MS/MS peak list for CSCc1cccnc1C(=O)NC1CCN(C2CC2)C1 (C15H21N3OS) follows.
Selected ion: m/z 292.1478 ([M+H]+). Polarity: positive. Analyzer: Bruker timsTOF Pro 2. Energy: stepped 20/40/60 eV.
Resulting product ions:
x 292.149; y 100
x 166.032; y 18
x 153.103; y 6
x 138.038; y 15
x 110.097; y 46
x 108.081; y 5
x 92.050; y 30
CCS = 165.8
